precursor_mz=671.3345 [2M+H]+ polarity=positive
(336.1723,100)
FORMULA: C17H22FN3O3
FRAGMENTS: 336.1723 C17H23FN3O3+
INSTRUMENT: Bruker timsTOF Pro 2
COLLISION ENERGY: 20 eV
CCS: 247.1
